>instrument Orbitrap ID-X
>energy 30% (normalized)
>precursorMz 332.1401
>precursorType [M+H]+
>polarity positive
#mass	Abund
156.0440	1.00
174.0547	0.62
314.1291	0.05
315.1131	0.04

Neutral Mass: 331.1321
Fragments: 314.1291 C20H16N3O+, 174.0547 C10H8NO2+, 156.0440 C10H6NO+
Neutral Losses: H2O (water) to 314.1291
Formula: C20H17N3O2
Groups: amide, benzene ring, pyridine
Smiles: c1(C(=O)N2CCCc3c(C(N)=O)cccc32)cccc2cccnc12
Name: 1-(quinoline-8-carbonyl)-1,2,3,4-tetrahydroquinoline-5-carboxamide
